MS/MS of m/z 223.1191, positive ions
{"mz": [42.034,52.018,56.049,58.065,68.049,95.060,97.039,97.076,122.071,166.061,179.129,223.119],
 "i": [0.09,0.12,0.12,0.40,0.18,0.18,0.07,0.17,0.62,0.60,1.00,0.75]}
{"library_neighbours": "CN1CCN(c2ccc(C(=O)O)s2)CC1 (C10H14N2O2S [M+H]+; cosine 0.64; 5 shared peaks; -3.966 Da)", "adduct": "[M+H]+", "candidate_formulas": "C10H14N4O2 (+0.7 ppm), C10H22OS2 (+2.8 ppm), C7H15FN4O3 (-4.5 ppm), C5H15ClN8 (+4.5 ppm)", "formula": "C10H14N4O2", "fragments": "179.129 C9H15N4+, 166.061 C7H8N3O2+, 122.071 C6H8N3+", "rdbe": "6", "smiles": "O=C(O)c1cnc(N2CCN(C)CC2)cn1", "instrument": "Orbitrap ID-X, MSn scans merged into one pseudo-MS2", "collision_energy": "stepped or merged NCE 20/30/40/60"}
